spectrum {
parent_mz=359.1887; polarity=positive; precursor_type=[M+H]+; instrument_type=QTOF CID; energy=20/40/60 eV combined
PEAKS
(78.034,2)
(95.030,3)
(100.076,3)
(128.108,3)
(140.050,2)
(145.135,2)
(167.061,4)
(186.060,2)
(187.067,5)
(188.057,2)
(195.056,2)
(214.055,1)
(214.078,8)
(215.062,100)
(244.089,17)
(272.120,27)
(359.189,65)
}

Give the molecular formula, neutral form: C19H23FN4O2. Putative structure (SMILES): O=C(NCCCN1CCOCC1)c1cccnc1Nc1cccc(F)c1.
